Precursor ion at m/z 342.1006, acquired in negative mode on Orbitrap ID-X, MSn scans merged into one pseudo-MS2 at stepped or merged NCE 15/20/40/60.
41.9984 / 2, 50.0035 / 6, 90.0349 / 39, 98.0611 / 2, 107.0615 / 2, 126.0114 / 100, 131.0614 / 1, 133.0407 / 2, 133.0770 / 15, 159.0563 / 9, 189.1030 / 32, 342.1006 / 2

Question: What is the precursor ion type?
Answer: [M-H]-
Question: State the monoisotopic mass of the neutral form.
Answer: 343.1088
Question: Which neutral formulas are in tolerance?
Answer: C15H22Cl2F3N (-0.8 ppm), C12H18F4N3O2P (+1.7 ppm), C18H18ClN3O2 (-2.6 ppm), C11H17N7O4S (+4.7 ppm); 34 CHNOPSFCl formulas within 5 ppm
Question: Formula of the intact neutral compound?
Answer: C18H18ClN3O2
Question: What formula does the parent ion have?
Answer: C18H17ClN3O2-
Question: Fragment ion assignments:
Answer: 189.1030 C11H13N2O-, 159.0563 C9H7N2O-, 133.0770 C8H9N2-, 126.0114 C6H5ClN-, 90.0349 C6H4N-, 50.0035 C3N-
Question: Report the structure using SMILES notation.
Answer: O=C(Nc1cccc(N2CCCCC2=O)c1)Nc1ccccc1Cl
